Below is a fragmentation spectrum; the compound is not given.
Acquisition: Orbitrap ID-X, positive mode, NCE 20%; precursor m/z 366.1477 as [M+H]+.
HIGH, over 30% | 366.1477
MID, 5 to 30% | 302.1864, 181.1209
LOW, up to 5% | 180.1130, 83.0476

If [M+H]+ is correct, the neutral compound is 366.1477 - 1.0073 = 365.1404 Da.
Mass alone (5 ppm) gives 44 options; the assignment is C17H23N3O4S, error -1.4 ppm, RDBE 8.
Main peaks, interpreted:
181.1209 C9H15N3O+, loss of C8H9O3S
180.1130 C9H14N3O+, loss of C8H10O3S
These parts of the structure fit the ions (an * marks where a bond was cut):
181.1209 *Nc1cnn(CC2CCCCO2)c1
180.1130 *Nc1cnn(CC2CCCCO2)c1
The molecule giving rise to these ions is O=S(=O)(CCOc1ccccc1)Nc1cnn(CC2CCCCO2)c1 (C17H23N3O4S).
